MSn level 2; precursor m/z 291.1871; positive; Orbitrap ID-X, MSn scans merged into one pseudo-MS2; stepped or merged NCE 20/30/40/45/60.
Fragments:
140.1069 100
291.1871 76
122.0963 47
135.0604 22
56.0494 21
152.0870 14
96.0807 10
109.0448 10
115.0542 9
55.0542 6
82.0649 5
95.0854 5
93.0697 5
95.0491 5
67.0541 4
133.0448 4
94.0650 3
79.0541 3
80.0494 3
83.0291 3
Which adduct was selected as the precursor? [M+H]+
Identify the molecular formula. C17H23FN2O
Structure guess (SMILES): O=C(CCC1CCNCC1)NC1CC1c1cccc(F)c1
